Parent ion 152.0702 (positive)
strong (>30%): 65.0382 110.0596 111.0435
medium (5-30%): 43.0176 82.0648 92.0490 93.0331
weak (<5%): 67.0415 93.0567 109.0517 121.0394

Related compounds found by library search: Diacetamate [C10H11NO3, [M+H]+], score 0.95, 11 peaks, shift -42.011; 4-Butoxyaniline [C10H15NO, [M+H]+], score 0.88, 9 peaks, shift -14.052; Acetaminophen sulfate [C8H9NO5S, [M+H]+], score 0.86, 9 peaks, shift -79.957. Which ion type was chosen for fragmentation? [M+H]+. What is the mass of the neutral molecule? 151.0633. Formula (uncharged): C8H9NO2. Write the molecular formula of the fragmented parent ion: C8H10NO2+. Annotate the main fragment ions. 110.0596 C6H8NO+, 93.0331 C6H5O+, 92.0490 C6H6N+, 65.0382 C5H5+, 43.0176 C2H3O+. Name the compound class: Benzenoids / Benzene and substituted derivatives. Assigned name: 3-Acetamidophenol. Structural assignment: CC(=O)Nc1cccc(O)c1. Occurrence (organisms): Nicotiana tabacum. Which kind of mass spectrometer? Orbitrap ID-X. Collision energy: 60% (normalized).
